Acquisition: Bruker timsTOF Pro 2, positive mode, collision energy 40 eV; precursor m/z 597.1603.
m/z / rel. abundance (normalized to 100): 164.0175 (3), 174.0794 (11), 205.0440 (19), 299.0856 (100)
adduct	[2M+H]+
formula	C16H14N2O2S
smiles	Oc1ccccc1SCc1nnc(Cc2ccccc2)o1
name	2-{[(5-benzyl-1,3,4-oxadiazol-2-yl)methyl]sulfanyl}phenol
